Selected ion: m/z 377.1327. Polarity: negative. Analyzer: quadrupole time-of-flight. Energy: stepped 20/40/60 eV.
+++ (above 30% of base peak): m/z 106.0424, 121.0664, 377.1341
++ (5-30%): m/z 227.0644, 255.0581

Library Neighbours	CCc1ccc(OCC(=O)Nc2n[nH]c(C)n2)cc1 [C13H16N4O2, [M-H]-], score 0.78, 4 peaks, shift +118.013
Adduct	[M-H]-
Candidate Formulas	C22H22N2O2S (-0.6 ppm), C11H24F2N4O6S (+4.0 ppm), C17H20ClFN6O (+7.6 ppm), C17H28ClO5P (+9.8 ppm); 126 CHNOPSFCl formulas within 10 ppm
Formula	C22H22N2O2S
Fragments	255.0581 C14H11N2OS-; 227.0644 C13H11N2S-; 121.0664 C8H9O-; 106.0424 C7H6O-
Groups	amide; methoxy; benzene ring; thiazole
Smiles	COc1cccc(CC(=O)NC2CCCc3nc(-c4ccccc4)sc32)c1
